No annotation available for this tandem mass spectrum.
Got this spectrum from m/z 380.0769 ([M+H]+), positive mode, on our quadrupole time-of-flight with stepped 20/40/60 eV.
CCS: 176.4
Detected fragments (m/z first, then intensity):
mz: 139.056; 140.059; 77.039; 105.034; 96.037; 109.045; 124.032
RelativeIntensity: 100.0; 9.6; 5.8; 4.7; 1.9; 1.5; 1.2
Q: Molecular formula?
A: C18H15F2NO4S
Q: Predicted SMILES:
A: COc1ccc(CS(=O)(=O)Cc2coc(-c3ccc(F)cc3)n2)cc1F
